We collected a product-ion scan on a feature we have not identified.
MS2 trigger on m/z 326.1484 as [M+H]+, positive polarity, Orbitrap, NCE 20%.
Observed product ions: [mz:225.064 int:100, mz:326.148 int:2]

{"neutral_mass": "325.1402", "precursor_ion": "C16H19F3N3O+", "fragments": "225.064 C11H8F3N2+", "formula": "C16H18F3N3O", "rdbe": "8", "groups": "secondary amine, benzene ring, pyrazole, trifluoromethyl", "smiles": "FC(F)(F)c1ccn(-c2ccc(CNC3CCOCC3)cc2)n1"}
